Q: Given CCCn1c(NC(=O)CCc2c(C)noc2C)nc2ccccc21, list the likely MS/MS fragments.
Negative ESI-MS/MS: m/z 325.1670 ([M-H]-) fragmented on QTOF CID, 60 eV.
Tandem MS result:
<mz>117.045 131.048 132.057 158.035</mz>
<intensity>3 33 100 3</intensity>
<label>"C7H5N2-" "" "C7H6N3-" "C8H4N3O-"</label>
Ion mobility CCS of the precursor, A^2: 181.7
